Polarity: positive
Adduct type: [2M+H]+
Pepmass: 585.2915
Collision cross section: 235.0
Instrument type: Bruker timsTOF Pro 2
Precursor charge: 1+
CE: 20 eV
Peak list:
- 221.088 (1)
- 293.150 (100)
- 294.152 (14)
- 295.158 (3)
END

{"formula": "C15H20N2O4"}
